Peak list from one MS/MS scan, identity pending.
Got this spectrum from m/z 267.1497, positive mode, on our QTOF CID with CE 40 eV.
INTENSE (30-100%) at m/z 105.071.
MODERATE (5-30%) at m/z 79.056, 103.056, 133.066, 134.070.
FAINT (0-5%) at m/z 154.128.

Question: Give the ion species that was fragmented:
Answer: [M+H]+
Question: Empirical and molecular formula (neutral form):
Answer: C14H19FN2O2
Question: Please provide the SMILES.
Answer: Cc1cccc(C(=O)NC(C)C(=O)NCCF)c1C
